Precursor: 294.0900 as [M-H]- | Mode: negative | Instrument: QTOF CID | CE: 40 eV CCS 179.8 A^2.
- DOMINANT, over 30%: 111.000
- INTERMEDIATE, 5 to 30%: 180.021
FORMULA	C15H18ClNO3
RDBE	7
GROUPS	carboxylic acid, amide, benzene ring, piperidine, aryl chloride
SMILES	O=C(O)CCC1CCCN(C(=O)c2ccc(Cl)cc2)C1
